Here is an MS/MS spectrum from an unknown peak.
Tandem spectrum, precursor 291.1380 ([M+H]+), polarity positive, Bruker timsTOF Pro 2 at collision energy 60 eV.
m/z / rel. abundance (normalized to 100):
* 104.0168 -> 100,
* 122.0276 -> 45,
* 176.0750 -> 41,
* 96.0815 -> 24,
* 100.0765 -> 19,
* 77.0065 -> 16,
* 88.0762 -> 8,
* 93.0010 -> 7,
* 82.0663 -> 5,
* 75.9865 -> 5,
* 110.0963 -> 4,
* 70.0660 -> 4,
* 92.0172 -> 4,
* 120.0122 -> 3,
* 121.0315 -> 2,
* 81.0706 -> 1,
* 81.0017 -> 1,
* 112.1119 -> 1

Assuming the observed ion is [M+H]+, M is 291.1380 - 1.0073 = 290.1307 Da.
Only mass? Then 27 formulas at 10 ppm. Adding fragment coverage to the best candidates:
C10H16F2N6O2 +1.5 ppm, 56%
C12H22N2O4S +2.4 ppm, 100%
C10H19FN6OS -6.2 ppm, 85%
Highest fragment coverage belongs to C12H22N2O4S, which deviates by +2.4 ppm and has RDBE 3.
Main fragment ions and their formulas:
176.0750 C7H14NO2S+, loss of C5H9NO2
122.0276 C3H8NO2S+, loss of C9H15NO2
104.0168 C3H6NOS+, loss of C9H17NO3
100.0765 C5H10NO+, loss of C7H13NO3S; methylene-morpholinium
96.0815 C6H10N+, loss of C6H13NO4S
93.0010 C2H5O2S+, loss of C10H18N2O2
88.0762 C4H10NO+, loss of C8H13NO3S
82.0663 C5H8N+, loss of C7H15NO4S
77.0065 C2H5OS+, loss of C10H18N2O3
Fragment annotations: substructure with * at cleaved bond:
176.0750 *CN1CCS(=O)(=O)CCC1C
88.0762 *N1CCOCC1
Record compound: 5-methyl-4-[2-(morpholin-4-yl)-2-oxoethyl]-1lambda6,4-thiazepane-1,1-dione [C12H22N2O4S] CC1CCS(=O)(=O)CCN1CC(=O)N1CCOCC1
